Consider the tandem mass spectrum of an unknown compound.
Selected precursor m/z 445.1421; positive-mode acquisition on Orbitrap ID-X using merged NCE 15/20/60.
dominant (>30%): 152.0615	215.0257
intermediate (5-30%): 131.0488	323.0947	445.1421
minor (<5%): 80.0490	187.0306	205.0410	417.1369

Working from [M+H]+: M = 445.1421 - 1.0073 = 444.1348 Da.
Accurate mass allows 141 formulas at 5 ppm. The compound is C25H21ClN4O2 (-1.1 ppm, 17 rings plus double bonds).
Interpreting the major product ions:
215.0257 C13H8ClO+, loss of C12H14N4O
187.0306 C12H8Cl+, loss of C13H14N4O2
152.0615 C12H8+, loss of C13H14ClN4O2
131.0488 C9H7O+, loss of C16H15ClN4O
Structural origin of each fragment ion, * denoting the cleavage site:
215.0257 *C(=O)c1ccc(-c2cccc(Cl)c2)cc1
187.0306 *c1ccc(-c2cccc(Cl)c2)cc1
152.0615 *c1ccc(-c2cccc(*)c2)cc1
This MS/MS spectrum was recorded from c1ccccc1OCc1cn(C2CN(C(=O)c3ccc(-c4cccc(Cl)c4)cc3)C2)nn1, which has the formula C25H21ClN4O2.
